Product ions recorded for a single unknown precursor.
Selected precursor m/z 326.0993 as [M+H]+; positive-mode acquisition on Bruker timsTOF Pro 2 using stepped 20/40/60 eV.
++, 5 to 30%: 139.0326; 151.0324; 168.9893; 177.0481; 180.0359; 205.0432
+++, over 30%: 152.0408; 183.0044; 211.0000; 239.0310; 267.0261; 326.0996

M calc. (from [M+H]+): 326.0993 - 1.0073 = 325.0920 Da
65 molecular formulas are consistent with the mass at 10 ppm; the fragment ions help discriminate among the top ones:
C14H19N3O2S2 +0.5 ppm, 100%
C13H21ClFNO3S +1.7 ppm, 100%
C12H21FNO4PS +2.2 ppm, 100%
Tied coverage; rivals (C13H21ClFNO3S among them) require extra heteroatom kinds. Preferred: C14H19N3O2S2, +0.5 ppm, RDBE 7.
Annotated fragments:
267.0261 C11H11N2O2S2+, loss of C3H9N
239.0310 C10H11N2OS2+, loss of C4H9NO
211.0000 C8H7N2OS2+, loss of C6H13NO
183.0044 C7H7N2S2+, loss of C7H13NO2
180.0359 C8H8N2OS+, loss of C6H12NOS
152.0408 C7H8N2S+, loss of C7H12NO2S
139.0326 C6H7N2S+, loss of C8H13NO2S
Assigned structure CCCNC(=O)C(C)SCc1cc(=O)n2c(C)csc2n1; molecular formula C14H19N3O2S2.
Caveat: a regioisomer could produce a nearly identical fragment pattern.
